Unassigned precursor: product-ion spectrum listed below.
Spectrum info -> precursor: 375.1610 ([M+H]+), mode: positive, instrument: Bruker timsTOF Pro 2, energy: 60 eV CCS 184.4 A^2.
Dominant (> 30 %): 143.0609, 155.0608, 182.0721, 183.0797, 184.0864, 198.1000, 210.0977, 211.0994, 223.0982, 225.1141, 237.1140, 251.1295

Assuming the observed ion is [M+H]+, M is 375.1610 - 1.0073 = 374.1537 Da.
Candidates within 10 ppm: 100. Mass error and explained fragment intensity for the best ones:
C12H17F3N10O -0.4 ppm, 100%
C15H16F2N10 +2.6 ppm, 100%
C17H22N6O2S +3.3 ppm, 100%
The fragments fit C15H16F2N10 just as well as C17H22N6O2S, but the true formula is C17H22N6O2S (+3.3 ppm, RDBE 10).
Product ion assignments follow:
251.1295 C15H15N4+, loss of C2H8N2O2S
225.1141 C13H13N4+, loss of C4H10N2O2S
223.0982 C13H11N4+, loss of C4H12N2O2S
211.0994 C12H11N4+, loss of C5H12N2O2S
182.0721 C11H8N3+, loss of C6H15N3O2S
Matched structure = methyl[(1-{2-methylpyrazolo[1,5-a]quinazolin-5-yl}piperidin-4-yl)sulfamoyl]amine, C17H22N6O2S, CNS(=O)(=O)NC1CCN(c2nc3cc(C)nn3c3ccccc23)CC1
